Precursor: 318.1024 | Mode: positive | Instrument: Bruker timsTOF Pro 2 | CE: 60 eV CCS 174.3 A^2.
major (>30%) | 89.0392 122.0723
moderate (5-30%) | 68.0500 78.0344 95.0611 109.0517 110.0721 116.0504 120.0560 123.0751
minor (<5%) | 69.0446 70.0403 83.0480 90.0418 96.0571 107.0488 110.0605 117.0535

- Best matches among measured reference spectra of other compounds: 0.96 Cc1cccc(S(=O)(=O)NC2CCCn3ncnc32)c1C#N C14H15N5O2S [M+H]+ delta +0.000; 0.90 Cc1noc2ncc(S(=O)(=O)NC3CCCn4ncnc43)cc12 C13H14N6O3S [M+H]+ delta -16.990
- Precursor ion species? [M+H]+
- How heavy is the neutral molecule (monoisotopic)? 317.0946
- Which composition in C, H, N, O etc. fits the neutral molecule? C14H15N5O2S
- What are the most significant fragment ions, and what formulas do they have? 122.0723 C6H8N3+; 116.0504 C8H6N+; 109.0517 C4H5N4+; 89.0392 C7H5+; 68.0500 C4H6N+
- Best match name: 5-cyano-2-methyl-N-{5H,6H,7H,8H-[1,2,4]triazolo[1,5-a]pyridin-8-yl}benzene-1-sulfonamide
- Structural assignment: Cc1ccc(C#N)cc1S(=O)(=O)NC1CCCn2ncnc21
